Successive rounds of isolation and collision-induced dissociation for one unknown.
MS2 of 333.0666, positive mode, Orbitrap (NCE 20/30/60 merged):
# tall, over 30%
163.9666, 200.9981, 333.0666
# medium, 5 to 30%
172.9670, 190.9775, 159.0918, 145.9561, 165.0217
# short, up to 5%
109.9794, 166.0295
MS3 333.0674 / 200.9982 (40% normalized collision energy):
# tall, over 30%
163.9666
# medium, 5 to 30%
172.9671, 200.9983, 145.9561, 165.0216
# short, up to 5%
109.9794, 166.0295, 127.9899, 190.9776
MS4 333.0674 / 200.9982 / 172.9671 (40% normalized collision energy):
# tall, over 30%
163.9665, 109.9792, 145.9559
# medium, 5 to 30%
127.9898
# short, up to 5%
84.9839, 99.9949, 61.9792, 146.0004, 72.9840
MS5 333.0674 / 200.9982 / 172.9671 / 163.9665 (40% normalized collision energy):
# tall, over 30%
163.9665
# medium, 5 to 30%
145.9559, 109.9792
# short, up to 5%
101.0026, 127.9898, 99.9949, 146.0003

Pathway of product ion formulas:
C16H15Cl2N4+, minus C8H8N2 gives C8H7Cl2N2+, minus C2H4 gives C6H3Cl2N2+
1. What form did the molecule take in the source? [M+H]+
2. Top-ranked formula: C16H14Cl2N4
3. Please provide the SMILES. Cc1nc2ccccc2n1C1CN(c2ncc(Cl)cc2Cl)C1
